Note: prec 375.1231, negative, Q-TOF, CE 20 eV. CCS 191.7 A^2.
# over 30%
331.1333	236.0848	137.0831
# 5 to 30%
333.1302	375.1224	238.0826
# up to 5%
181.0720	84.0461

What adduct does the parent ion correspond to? [M-H]-. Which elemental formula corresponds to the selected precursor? C18H20ClN4O3-. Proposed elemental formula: C18H21ClN4O3. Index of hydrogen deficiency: 10. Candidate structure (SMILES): c1(Cl)ccc(CC(C)CC(=O)N2Cc3nnc(C)n3CC2C(=O)O)cc1. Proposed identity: 7-[4-(4-chlorophenyl)-3-methylbutanoyl]-3-methyl-5H,6H,7H,8H-[1,2,4]triazolo[4,3-a]pyrazine-6-carboxylic acid.
